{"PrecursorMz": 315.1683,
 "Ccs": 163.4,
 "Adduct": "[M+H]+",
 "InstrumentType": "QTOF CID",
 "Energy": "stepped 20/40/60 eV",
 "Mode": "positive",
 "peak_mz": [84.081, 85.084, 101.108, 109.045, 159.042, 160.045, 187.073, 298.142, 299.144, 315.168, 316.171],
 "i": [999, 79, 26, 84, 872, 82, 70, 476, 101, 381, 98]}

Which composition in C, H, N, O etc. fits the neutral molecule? C16H21F3N2O. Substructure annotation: amide, primary amine, benzene ring, piperidine, trifluoromethyl. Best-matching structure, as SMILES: CC(Cc1cccc(C(F)(F)F)c1)C(=O)N1CCCC(N)C1.
